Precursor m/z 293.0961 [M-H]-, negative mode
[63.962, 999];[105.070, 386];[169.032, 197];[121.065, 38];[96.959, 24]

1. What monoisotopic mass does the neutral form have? 294.1038
2. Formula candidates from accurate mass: C14H18N2O3S (-1.5 ppm), C15H11FN6 (+1.5 ppm), C12H12F2N6O (-2.3 ppm), C9H18F4N2O2S (+2.9 ppm), C16H19ClO3 (+3.8 ppm); 18 CHNOPSFCl formulas within 5 ppm
3. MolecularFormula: C14H18N2O3S
4. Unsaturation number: 7
5. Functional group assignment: sulfonamide; benzene ring
6. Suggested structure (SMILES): Cc1ccc(S(=O)(=O)Nc2cc(C(C)C)on2)c(C)c1
7. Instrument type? Orbitrap ID-X
8. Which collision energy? NCE 60
